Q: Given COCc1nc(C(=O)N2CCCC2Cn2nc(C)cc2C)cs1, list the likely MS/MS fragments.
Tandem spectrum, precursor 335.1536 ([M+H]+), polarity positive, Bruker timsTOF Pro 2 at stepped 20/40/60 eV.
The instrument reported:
```text
335.1541	0.33 (C16H23N4O2S+)
241.0830	0.06
239.0856	1.00 (C11H15N2O2S+)
208.0665	0.03 (C10H12N2OS+)
158.0087	0.05
156.0120	0.85 (C6H6NO2S+)
98.0060	0.04 (C4H4NS+)
```
